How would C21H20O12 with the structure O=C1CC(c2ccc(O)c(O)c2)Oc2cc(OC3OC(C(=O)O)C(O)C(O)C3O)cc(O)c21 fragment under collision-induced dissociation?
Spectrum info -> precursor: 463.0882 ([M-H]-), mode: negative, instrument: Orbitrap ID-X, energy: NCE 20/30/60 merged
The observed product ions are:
large, over 30%: m/z 113.024 [C5H5O3-] / 135.045 [C8H7O2-] / 151.004 [C7H3O4-] / 175.025 [C6H7O6-] / 287.055 [C15H11O6-]
medium, 5 to 30%: m/z 59.014 [C2H3O2-] / 65.003 [C4HO-] / 71.014 [C3H3O2-] / 83.014 [C4H3O2-] / 85.029 [C4H5O2-] / 95.014 [C5H3O2-] / 99.009 [C4H3O3-] / 107.014 [C6H3O2-] / 125.024 [C6H5O3-] / 463.086
small, up to 5%: m/z 57.034 [C3H5O-] / 75.009 [C2H3O3-] / 103.004 [C3H3O4-] / 117.019 [C4H5O4-] / 161.025 [C9H5O3-]
